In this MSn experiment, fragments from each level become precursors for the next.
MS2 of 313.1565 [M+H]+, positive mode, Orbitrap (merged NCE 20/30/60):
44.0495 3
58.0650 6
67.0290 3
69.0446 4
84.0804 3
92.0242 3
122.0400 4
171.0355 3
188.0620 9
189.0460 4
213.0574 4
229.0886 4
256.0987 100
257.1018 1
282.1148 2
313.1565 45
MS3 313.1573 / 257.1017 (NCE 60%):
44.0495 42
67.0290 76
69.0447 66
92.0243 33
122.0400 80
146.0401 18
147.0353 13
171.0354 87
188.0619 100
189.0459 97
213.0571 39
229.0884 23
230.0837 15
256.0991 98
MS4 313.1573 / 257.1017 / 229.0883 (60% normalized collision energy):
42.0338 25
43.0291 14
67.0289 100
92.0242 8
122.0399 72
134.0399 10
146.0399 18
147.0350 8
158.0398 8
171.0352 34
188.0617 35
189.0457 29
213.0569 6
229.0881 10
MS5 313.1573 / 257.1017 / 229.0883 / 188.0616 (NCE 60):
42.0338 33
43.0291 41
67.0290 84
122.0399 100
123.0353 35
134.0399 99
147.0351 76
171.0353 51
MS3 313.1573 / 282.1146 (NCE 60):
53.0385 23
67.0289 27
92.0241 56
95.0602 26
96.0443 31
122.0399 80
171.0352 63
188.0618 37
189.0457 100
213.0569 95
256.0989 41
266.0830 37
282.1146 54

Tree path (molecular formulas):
C16H18FN6+, minus CH5N gives C15H13FN5+
formula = C16H17FN6
smiles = CN1CCN(c2nc(N)c(C#N)c(-c3ccc(F)cc3)n2)CC1
